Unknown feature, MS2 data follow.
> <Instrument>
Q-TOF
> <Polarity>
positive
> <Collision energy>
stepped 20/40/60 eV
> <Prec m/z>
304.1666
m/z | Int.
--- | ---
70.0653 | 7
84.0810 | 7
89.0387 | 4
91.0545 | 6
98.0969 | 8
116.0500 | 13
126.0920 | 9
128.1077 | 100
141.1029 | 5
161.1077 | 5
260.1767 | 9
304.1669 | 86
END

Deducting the [M+H]+ adduct from the precursor gives 304.1666 - 1.0073 = 303.1593 Da.
Accurate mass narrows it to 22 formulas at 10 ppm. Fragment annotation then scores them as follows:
C16H21N3O3 +3.4 ppm, 100%
C10H22N7O2P +6.8 ppm, 87%
C21H21NO -9.9 ppm, 89%
m/z 260.1767 is explained by C16H21N3O3 as C15H22N3O+; no subformula of C21H21NO matches it.
Top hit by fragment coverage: C16H21N3O3 [+3.4 ppm, RDBE 8]
Product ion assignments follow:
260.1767 C15H22N3O+, loss of CO2
161.1077 C10H13N2+, loss of C6H9NO3
128.1077 C7H14NO+, loss of C9H8N2O2
126.0920 C7H12NO+, loss of C9H10N2O2
98.0969 C6H12N+, loss of C10H10N2O3
91.0545 C7H7+, loss of C9H15N3O3
89.0387 C7H5+, loss of C9H17N3O3
84.0810 C5H10N+, loss of C11H12N2O3
70.0653 C4H8N+, loss of C12H14N2O3
In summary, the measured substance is Cc1ccccc1-c1noc(=O)n1CCN1CCOC(C)C1, of composition C16H21N3O3.
